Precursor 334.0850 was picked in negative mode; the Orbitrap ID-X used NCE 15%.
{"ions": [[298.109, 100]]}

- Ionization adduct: [M+Cl]-
- Neutral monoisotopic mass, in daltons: 299.1158
- Elemental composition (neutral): C17H17NO4
- Major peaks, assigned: 298.109 C17H16NO4-
- Losses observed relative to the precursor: ClH (hydrogen chloride) to 298.109
- Class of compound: Phenylpropanoids and polyketides > Cinnamic acids and derivatives
- Connectivity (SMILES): O=C(C=Cc1ccc(O)c(O)c1)NCCc1ccc(O)cc1
- Title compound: n-trans-caffeoyltyramine
- Known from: Lycium chinense, Limoniastrum guyonianum and others
